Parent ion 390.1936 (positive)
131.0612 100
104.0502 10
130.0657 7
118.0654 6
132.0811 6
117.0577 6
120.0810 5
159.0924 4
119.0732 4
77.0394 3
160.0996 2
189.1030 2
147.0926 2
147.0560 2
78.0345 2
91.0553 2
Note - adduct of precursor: [M+H]+
Enter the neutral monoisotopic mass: 389.1852
Predicted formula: C22H23N5O2
Do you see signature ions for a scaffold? 77.0394 = phenyl
Canonical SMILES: O=C(c1nc(C2(c3ccncc3)CCC2)no1)N1CCN(c2ccccc2)CC1
MS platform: Bruker timsTOF Pro 2
Which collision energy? 60 eV
CCS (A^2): 210.3
